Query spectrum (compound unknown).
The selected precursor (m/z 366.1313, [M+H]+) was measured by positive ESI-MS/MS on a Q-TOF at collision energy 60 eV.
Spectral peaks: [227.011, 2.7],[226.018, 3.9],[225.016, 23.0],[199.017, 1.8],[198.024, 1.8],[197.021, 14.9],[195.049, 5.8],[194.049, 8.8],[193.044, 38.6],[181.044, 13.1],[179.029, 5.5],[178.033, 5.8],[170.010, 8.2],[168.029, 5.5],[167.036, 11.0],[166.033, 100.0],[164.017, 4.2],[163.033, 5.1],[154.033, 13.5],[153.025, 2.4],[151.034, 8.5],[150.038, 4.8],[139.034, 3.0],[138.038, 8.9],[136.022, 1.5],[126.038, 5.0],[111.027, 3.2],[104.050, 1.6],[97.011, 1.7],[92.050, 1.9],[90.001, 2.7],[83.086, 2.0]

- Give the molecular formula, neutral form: C17H23N3O2S2
- Output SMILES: Cc1sc2nc(CSCC(=O)NC3CCCCC3)[nH]c(=O)c2c1C
